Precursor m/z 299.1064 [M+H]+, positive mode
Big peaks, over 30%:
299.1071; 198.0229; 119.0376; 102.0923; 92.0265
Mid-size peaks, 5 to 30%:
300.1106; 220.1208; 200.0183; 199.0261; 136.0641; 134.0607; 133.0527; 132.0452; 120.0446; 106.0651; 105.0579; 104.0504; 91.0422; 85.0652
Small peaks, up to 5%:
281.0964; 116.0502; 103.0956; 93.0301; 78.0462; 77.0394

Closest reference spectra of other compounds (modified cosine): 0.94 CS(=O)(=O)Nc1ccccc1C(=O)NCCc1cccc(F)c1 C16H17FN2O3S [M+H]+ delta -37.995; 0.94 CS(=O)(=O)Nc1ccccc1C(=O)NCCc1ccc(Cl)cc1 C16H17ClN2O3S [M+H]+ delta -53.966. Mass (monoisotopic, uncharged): 298.0987. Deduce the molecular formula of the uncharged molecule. C13H18N2O4S. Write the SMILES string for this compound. CS(=O)(=O)Nc1ccccc1C(=O)NCC1CCCO1. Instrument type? Bruker timsTOF Pro 2. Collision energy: stepped 20/40/60 eV. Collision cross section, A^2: 161.9.
